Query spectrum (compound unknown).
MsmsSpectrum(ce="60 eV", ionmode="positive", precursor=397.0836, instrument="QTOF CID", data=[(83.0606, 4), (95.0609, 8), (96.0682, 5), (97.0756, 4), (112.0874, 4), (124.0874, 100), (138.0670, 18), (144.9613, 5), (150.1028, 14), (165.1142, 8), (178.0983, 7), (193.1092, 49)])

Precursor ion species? [M+H]+
So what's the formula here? C17H18Cl2N4O3
Identify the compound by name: 2-(3,4-dichlorophenoxy)-N-[1-(1,3-dimethyl-1H-pyrazol-5-yl)-2-oxopyrrolidin-3-yl]acetamide
Give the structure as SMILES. Cc1cc(N2CCC(NC(=O)COc3ccc(Cl)c(Cl)c3)C2=O)n(C)n1
